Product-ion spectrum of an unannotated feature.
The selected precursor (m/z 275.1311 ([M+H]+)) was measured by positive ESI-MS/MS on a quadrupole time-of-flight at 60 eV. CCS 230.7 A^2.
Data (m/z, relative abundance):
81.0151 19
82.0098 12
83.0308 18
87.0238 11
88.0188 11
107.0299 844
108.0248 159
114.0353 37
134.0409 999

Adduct [M+H]+ -> M = 275.1311 - 1.0073 = 274.1238 Da
Against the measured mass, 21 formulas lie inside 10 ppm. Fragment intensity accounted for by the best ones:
C14H15FN4O +3.0 ppm, 100%
C7H12F2N10 +8.7 ppm, 100%
C9H18N6O2S +9.6 ppm, 95%
Fragment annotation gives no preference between C14H15FN4O and C7H12F2N10; C14H15FN4O is the formula (+3.0 ppm, RDBE 9).
Assigned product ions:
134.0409 C8H5FN+, loss of C6H11N3O
107.0299 C7H4F+, loss of C7H12N4O
Identification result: 5-[(1-tert-butyl-5-oxo-4,5-dihydro-1H-1,2,4-triazol-4-yl)methyl]-2-fluorobenzonitrile (C14H15FN4O) with SMILES CC(C)(C)n1ncn(Cc2ccc(F)c(C#N)c2)c1=O.
